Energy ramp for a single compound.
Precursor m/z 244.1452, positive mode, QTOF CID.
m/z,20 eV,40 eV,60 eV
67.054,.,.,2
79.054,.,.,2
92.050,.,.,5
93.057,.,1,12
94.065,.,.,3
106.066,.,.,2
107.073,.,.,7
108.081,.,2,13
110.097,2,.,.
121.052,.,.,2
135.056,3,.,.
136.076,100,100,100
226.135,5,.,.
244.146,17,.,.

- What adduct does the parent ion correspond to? [M+H]+
- What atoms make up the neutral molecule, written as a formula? C14H17N3O
- SMILES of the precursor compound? Cc1cccc(NC(=O)c2cc(C)n(C)c2C)n1
- Which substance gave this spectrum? 1,2,5-trimethyl-N-(6-methylpyridin-2-yl)-1H-pyrrole-3-carboxamide
